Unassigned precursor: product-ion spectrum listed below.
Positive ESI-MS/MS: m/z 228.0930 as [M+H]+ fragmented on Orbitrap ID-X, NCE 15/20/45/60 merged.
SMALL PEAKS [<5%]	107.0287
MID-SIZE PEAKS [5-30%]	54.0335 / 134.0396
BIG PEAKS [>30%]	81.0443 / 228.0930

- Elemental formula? C13H10FN3
- Propose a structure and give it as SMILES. n1cc2n(c1)C(c1ccc(C#N)cc1F)CC2
- Can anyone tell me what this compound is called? osilodrostat
